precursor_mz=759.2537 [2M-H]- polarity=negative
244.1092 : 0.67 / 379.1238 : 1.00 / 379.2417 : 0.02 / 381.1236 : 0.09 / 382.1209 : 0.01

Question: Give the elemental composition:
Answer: C20H20N4O2S
Question: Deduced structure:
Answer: CC(C)(C)C(=O)Nc1cccc(C(=O)Nc2nc(-c3ccccc3)ns2)c1
Question: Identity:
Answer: 3-(2,2-dimethylpropanamido)-N-(3-phenyl-1,2,4-thiadiazol-5-yl)benzamide
Question: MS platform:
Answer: Bruker timsTOF Pro 2
Question: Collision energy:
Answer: 60 eV
Question: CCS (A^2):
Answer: 273.6
